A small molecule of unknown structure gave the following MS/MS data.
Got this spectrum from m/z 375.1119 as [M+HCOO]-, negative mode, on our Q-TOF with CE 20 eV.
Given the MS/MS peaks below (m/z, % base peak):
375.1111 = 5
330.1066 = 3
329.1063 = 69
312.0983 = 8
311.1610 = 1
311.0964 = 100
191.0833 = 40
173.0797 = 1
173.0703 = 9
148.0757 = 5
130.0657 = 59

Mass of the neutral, [M+HCOO]- basis: 375.1119 - 44.9982 = 330.1137 Da
65 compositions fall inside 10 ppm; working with C18H19ClN2O2 (+0.6 ppm; RDBE 10).
Peak-by-peak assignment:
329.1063 C18H18ClN2O2-, loss of formic acid from the adduct (CH2O2)
311.0964 C18H16ClN2O-, loss of CH4O3
191.0833 C10H11N2O2-, loss of C9H9ClO2
173.0703 C10H9N2O-, loss of C9H11ClO3
130.0657 C9H8N-, loss of C10H12ClNO4
It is 1-[2-(2-chlorophenyl)ethyl]-3-[(1R,2S)-2-hydroxy-2,3-dihydro-1H-inden-1-yl]urea, C18H19ClN2O2; SMILES string O=C(NCCc1ccccc1Cl)NC1c2ccccc2CC1O.
